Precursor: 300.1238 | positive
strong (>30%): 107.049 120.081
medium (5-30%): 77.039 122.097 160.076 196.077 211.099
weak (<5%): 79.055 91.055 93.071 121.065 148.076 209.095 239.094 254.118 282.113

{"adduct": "[M+H]+", "neutral_mass": "299.1158", "candidate_formulas": "C12H20F3NO2S (-0.5 ppm), C11H23Cl2N3O2 (-0.7 ppm), C10H14F5N5 (-1.4 ppm), C17H17NO4 (+2.6 ppm), C7H19Cl2N9 (+8.3 ppm); 33 CHNOPSFCl formulas within 10 ppm", "formula": "C17H17NO4", "fragments": "211.099 C14H13NO+, 120.081 C8H10N+, 107.049 C7H7O+", "smiles": "Cc1cc(C)c(C(=O)O)cc1NC(=O)Cc1ccc(O)cc1", "name": "5-[2-(4-hydroxyphenyl)acetamido]-2,4-dimethylbenzoic acid", "instrument": "Bruker timsTOF Pro 2", "collision_energy": "40 eV", "ccs": "251.1"}
